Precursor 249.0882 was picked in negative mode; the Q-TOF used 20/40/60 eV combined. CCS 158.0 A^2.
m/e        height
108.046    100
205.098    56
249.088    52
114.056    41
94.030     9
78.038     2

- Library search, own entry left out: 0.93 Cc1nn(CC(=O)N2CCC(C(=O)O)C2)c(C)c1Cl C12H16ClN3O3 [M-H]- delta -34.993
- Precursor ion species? [M-H]-
- How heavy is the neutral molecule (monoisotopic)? 250.0954
- Anyone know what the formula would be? C12H14N2O4
- Assigned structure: N1(C(=O)Cn2ccccc2=O)CCC(C(=O)O)C1
